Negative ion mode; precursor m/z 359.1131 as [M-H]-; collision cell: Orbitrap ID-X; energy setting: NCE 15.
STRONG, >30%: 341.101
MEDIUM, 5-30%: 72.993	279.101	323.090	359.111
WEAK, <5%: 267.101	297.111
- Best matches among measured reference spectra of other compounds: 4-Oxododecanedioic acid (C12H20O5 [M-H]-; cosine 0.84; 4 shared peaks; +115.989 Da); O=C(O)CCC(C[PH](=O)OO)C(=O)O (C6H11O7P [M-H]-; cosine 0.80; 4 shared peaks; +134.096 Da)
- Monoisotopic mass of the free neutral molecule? 360.1209
- Formula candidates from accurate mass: C19H20O7 (-1.5 ppm), C11H22ClFN4O6 (-2.3 ppm), C10H19F3N6O3S (+3.4 ppm); 53 CHNOPSFCl formulas within 5 ppm
- Composition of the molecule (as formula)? C19H20O7
- How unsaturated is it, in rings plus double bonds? 10
- Chemotaxonomic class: Benzenoids > Tetralins
- Elucidated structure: CC1CC(=O)C2C(O)(C1)CC(O)C13OC21C(=O)c1cccc(O)c1C3O
